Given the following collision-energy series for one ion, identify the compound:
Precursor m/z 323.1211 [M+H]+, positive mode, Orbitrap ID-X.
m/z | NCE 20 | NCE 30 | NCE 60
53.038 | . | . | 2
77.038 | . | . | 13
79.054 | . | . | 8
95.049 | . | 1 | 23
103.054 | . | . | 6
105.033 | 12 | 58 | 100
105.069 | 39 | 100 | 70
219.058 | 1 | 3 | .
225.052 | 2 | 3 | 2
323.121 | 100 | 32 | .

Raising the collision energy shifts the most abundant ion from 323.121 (C19H19N2OS+) to 105.033 (C7H5O+).
1. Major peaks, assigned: 105.069 C8H9+; 105.033 C7H5O+; 77.038 C6H5+
2. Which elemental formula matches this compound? C19H18N2OS
3. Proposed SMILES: c1ccccc1C(=O)N=c1scc(C)n1CCc1ccccc1
